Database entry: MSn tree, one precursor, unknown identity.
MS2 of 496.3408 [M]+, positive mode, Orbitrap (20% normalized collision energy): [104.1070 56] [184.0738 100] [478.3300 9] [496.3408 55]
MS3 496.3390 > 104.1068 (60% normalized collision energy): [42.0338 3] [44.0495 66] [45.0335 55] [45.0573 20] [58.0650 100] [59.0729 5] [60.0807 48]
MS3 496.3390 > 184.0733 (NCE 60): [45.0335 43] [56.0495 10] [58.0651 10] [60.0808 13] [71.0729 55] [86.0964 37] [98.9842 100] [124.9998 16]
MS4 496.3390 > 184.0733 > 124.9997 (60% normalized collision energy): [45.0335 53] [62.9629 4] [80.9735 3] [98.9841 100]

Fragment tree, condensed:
C24H51NO7P+ -(C19H37O6P)-> C5H14NO+
C24H51NO7P+ -(C19H36O3)-> C5H15NO4P+ -(C3H9N)-> C2H6O4P+
What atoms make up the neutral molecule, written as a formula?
C24H51NO7P+
Chemical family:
Lipids and lipid-like molecules > Glycerophospholipids > Glycerophosphocholines
SMILES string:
CCCCCCCCCCCCCCCC(=O)OCC(O)COP(=O)(O)OCC[N+](C)(C)C
